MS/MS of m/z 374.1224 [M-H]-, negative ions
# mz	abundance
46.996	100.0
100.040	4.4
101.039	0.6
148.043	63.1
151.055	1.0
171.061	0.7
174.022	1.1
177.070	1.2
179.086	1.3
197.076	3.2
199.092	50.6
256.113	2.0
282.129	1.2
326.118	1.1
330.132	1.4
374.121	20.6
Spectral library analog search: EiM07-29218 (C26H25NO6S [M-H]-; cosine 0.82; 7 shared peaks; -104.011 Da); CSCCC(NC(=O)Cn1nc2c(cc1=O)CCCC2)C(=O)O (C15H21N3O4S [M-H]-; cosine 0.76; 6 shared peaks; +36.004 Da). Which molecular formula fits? C20H22FNO3S. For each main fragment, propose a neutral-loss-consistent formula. 199.092 C14H12F-; 197.076 C14H10F-; 148.043 C5H10NO2S-; 100.040 C4H6NO2-; 46.996 CH3S-. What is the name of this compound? Flurbiprofen L-methionine. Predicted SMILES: CSCCC(NC(=O)C(C)c1ccc(-c2ccccc2)c(F)c1)C(=O)O. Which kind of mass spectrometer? Orbitrap ID-X, MSn scans merged into one pseudo-MS2. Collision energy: merged NCE 20/30/40/60.
